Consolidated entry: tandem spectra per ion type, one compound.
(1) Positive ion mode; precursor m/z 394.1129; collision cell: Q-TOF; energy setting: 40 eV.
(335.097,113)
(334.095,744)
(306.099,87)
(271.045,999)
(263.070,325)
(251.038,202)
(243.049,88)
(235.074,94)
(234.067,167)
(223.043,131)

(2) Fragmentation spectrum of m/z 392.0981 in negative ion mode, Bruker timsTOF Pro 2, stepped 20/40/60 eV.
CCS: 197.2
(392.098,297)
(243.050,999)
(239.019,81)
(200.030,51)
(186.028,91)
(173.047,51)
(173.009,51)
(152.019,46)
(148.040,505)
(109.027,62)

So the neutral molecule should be 393.1056 from 394.1129 as [M+H]+; 393.1054 from 392.0981 as [M-H]-.
formula	C17H14F3N5O3
fragments	from the [M+H]+ precursor, 334.095 C17H12N5O3+, 306.099 C16H12N5O2+, 271.045 C10H6F3N4O2+, 243.049 C9H6F3N4O+, 223.043 C9H5F2N4O+
smiles	COc1ccc(-n2ncc(C(=O)Nc3cc(C)ccc3O)c2C(F)(F)F)nn1
name	N-(2-hydroxy-5-methylphenyl)-1-(6-methoxypyridazin-3-yl)-5-(trifluoromethyl)-1H-pyrazole-4-carboxamide
